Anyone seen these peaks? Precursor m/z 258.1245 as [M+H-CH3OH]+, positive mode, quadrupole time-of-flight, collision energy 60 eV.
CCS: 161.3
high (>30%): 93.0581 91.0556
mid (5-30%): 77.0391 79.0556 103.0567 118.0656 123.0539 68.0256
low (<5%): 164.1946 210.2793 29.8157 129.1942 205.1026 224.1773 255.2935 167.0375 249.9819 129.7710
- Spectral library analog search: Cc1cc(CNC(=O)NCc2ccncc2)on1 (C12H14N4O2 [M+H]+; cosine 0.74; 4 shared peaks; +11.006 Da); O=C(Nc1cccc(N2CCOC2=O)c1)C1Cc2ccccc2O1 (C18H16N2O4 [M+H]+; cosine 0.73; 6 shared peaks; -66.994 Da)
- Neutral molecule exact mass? 289.1426
- Formula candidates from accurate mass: C15H19N3O3 (+2.8 ppm), C14H24ClNO3 (-3.6 ppm), C12H23ClF3NO (+4.9 ppm), C10H20ClN7O (+5.7 ppm), C8H16FN9O2 (+8.1 ppm); 20 CHNOPSFCl formulas within 10 ppm
- Neutral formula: C15H19N3O3
- Tentative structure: COC(C)(C)c1nc(CC(=O)Nc2ccc(C)cc2)no1
